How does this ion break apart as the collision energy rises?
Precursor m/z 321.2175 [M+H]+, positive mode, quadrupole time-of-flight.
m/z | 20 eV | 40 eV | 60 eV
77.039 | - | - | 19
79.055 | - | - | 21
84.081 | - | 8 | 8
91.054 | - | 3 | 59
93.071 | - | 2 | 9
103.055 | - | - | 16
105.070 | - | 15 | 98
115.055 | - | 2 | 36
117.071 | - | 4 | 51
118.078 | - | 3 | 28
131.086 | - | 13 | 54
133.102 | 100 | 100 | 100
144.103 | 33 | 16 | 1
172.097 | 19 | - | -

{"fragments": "172.097 C8H14NO3+; 144.103 C7H14NO2+; 133.102 C10H13+; 131.086 C10H11+; 118.078 C9H10+; 117.071 C9H9+; 115.055 C9H7+; 105.070 C8H9+", "formula": "C18H28N2O3", "smiles": "COCC(=O)NC(C(=O)NC(C)c1cccc(C)c1C)C(C)C", "name": "(2S)-N-[1-(2,3-dimethylphenyl)ethyl]-2-(2-methoxyacetamido)-3-methylbutanamide"}
